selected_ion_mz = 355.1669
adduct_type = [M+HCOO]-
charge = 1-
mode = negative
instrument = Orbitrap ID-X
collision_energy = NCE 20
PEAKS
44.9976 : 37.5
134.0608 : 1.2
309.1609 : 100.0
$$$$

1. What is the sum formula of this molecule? C19H22N2O2
2. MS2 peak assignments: 309.1609 C19H21N2O2-
3. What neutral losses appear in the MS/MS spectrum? CH2O2 (formic acid from the adduct) to 309.1609
4. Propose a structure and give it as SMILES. Cc1cccc(C(=O)NCC(C)NC(=O)c2cccc(C)c2)c1
